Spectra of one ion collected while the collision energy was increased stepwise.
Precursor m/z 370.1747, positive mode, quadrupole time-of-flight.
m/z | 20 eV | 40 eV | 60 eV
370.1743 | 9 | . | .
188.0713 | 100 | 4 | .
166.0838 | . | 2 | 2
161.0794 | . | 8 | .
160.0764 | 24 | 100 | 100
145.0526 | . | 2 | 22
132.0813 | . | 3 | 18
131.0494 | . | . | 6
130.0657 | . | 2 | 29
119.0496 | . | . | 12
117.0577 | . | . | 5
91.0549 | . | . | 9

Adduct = [M+H]+
Formula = C18H22F3N3O2
Smiles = O=C(CN1CCc2ccccc2C1=O)NC1CCCN(CC(F)(F)F)C1
